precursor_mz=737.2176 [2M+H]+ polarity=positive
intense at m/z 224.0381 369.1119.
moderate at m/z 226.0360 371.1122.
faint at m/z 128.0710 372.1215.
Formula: C16H20N2O6S
Formula, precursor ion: C32H41N4O12S2+
Key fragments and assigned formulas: 224.0381 C10H10NO3S+
Top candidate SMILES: O=C(O)CC1CN(C(=O)c2ccc(N3CCCS3(=O)=O)cc2)CCO1
Which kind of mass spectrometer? Bruker timsTOF Pro 2
Which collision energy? 20/40/60 eV combined
CCS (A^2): 255.8
